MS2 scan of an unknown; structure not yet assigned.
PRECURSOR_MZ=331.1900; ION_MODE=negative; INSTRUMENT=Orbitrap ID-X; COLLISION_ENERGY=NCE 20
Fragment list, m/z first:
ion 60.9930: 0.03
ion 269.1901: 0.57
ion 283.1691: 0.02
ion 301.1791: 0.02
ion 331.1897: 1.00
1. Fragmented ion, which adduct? [M-H]-
2. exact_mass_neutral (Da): 332.1988
3. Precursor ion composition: C20H27O4-
4. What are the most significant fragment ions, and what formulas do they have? 269.1901 C19H25O-
5. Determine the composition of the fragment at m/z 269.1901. C19H25O-
6. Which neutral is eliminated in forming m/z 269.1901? CH2O3
7. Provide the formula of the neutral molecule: C20H28O4
8. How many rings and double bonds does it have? 7
9. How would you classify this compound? Hydrophenanthrenes
10. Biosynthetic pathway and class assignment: Terpenoids; Diterpenoids; Pimarane and Isopimarane diterpenoids
11. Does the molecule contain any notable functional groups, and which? carboxylic acid, ketone, alcohol
12. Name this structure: sphaeropsidin C
13. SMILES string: OC(=O)C12CCCC(C)(C)C1CC(=O)C1=CC(C)(C=C)CCC12O
